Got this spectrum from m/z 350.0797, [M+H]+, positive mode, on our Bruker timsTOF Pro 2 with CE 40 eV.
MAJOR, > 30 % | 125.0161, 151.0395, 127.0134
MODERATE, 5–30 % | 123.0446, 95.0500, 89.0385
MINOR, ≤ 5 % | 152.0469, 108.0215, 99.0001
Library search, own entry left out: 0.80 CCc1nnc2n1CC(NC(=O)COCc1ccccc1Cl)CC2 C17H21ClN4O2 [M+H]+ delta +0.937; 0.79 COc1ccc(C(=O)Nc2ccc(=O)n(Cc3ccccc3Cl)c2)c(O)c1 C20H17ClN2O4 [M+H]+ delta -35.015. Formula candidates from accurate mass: C17H16ClNO5 (+2.1 ppm), C18H17ClFNOS (+6.0 ppm), C10H21ClFN3O3S2 (+7.8 ppm); 101 CHNOPSFCl formulas within 10 ppm. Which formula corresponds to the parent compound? C17H16ClNO5. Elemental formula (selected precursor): C17H17ClNO5+. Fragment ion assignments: 151.0395 C8H7O3+; 125.0161 C7H6Cl+; 123.0446 C7H7O2+; 95.0500 C6H7O+; 89.0385 C7H5+. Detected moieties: carboxylic acid; amide; phenol; methoxy; benzene ring; aryl chloride. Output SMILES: COc1ccc(O)c(C(=O)N(CC(=O)O)Cc2ccc(Cl)cc2)c1.
